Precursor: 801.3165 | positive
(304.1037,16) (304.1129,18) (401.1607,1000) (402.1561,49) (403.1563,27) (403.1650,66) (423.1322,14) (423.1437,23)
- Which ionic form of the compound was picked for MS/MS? [2M+H]+
- MolecularFormula: C23H20N4O3
- Deduced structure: CN(CC(=O)NCc1ccco1)C(=O)c1cc(-c2cccnc2)nc2ccccc12
- MS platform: Bruker timsTOF Pro 2
- Energy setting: 40 eV
- Collision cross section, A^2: 272.0
